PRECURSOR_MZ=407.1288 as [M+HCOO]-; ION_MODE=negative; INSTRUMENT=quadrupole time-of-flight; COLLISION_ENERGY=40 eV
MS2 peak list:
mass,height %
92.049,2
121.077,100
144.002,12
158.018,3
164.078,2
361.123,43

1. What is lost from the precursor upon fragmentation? CH2O2 (formic acid from the adduct) to 361.123
2. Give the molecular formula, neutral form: C18H20ClFN4O
3. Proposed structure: Cn1ncc(C(=O)NC2CCN(c3ccc(Cl)c(F)c3)C2)c1C1CC1
